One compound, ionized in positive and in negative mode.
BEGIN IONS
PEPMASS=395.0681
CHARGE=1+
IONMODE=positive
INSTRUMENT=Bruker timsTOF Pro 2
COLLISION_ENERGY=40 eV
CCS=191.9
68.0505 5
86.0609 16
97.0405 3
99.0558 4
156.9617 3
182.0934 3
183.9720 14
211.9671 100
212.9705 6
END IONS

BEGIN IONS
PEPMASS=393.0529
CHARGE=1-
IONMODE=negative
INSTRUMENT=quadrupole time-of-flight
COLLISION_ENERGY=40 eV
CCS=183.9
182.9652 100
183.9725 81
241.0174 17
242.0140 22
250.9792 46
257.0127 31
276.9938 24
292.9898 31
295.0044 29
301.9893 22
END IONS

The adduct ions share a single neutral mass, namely 394.0608 from 395.0681 as [M+H]+, 394.0602 from 393.0529 as [M-H]-.
Q: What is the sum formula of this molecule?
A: C17H16Cl2N4O3
Q: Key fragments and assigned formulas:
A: from the [M+H]+ precursor, 211.9671 C9H4Cl2NO+, 183.9720 C8H4Cl2N+, 99.0558 C4H7N2O+, 86.0609 C4H8NO+, 68.0505 C4H6N+
Q: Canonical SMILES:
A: CCc1nnc(C2CC(O)CN2C(=O)c2[nH]c3ccc(Cl)cc3c2Cl)o1
